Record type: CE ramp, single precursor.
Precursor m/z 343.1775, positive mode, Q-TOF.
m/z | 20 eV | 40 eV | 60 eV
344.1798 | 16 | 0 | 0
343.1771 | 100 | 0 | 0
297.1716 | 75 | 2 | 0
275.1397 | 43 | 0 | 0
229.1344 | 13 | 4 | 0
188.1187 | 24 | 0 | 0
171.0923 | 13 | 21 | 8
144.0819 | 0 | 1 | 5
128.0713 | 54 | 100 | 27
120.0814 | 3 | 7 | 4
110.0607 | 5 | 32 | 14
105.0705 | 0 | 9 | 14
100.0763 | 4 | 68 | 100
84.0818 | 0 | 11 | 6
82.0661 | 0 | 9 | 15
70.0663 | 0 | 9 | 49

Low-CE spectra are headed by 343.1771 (C18H23N4O3+); high-CE spectra are headed by 100.0763 (C5H10NO+).
Adduct: [M+H]+
Fragments: 297.1716 C17H21N4O+, 275.1397 C15H19N2O3+, 229.1344 C14H17N2O+, 188.1187 C11H14N3+, 171.0923 C11H11N2+, 128.0713 C6H10NO2+, 110.0607 C6H8NO+, 105.0705 C8H9+
Formula: C18H22N4O3
Name: 1-{[({2-[(1H-pyrazol-1-yl)methyl]phenyl}methyl)carbamoyl]methyl}pyrrolidine-2-carboxylic acid
Smiles: O=C(CN1CCCC1C(=O)O)NCc1ccccc1Cn1cccn1
